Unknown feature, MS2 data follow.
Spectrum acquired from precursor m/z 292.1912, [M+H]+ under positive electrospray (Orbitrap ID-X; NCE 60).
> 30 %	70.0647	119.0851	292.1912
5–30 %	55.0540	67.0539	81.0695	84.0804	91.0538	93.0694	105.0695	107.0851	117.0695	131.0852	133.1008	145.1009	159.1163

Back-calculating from [M+H]+, 292.1912 - 1.0073 yields a neutral mass of 291.1839 Da.
5 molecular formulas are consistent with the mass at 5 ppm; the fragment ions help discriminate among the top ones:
C10H25N7OS -0.7 ppm, 45%
C17H25NO3 +1.6 ppm, 100%
C15H27F2NS +2.4 ppm, 45%
Fragment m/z 145.1009 (C11H13+) is derivable from C17H25NO3 only; C10H25N7OS lacks the atoms for it.
Highest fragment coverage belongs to C17H25NO3, which deviates by +1.6 ppm and has RDBE 6.
Assign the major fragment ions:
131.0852 C10H11+, loss of C7H15NO3
119.0851 C9H11+, loss of C8H15NO3
107.0851 C8H11+, loss of C9H15NO3
105.0695 C8H9+, loss of C9H17NO3
70.0647 C4H8N+, loss of C13H18O3; pyrrolinium (proline/pyrrolidine immonium)
State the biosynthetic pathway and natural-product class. Alkaloids / Ornithine alkaloids / Stemona alkaloids
Name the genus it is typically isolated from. Stemona
Our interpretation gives 2-Oxostenine (C17H25NO3): CCC1C2CCCCN3C(=O)CC(C4C(C)C(=O)OC14)C23
